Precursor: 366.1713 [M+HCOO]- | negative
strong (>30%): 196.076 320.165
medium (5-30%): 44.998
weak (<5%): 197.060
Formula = C21H23NO2
Neutral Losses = CH2O2 (formic acid from the adduct) to 320.165
Smiles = C1CCC(CCC(=O)Nc2ccc(C(=O)c3ccccc3)cc2)C1
Instrument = Orbitrap ID-X
Collision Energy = NCE 60
